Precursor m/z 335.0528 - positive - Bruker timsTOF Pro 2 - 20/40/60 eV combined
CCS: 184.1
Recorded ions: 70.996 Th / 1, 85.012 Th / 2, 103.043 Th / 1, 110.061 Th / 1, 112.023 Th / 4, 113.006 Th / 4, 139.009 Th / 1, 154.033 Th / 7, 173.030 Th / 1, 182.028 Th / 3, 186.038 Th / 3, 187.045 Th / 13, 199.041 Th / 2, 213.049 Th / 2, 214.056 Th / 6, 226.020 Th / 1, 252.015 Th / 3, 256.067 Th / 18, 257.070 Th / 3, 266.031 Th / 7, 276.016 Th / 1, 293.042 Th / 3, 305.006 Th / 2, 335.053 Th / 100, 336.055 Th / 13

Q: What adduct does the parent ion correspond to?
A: [M+H]+
Q: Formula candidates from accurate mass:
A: C15H14N2O3S2 (+2.8 ppm), C10H15ClN6OS2 (+5.4 ppm), C12H10N6O4S (-8.7 ppm), C20H14OS2 (-9.2 ppm); 112 CHNOPSFCl formulas within 10 ppm
Q: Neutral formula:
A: C15H14N2O3S2
Q: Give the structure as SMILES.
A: Cc1noc(C)c1-c1csc(-c2ccc(S(C)(=O)=O)cc2)n1
Q: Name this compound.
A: 4-[2-(4-methanesulfonylphenyl)-1,3-thiazol-4-yl]-3,5-dimethyl-1,2-oxazole
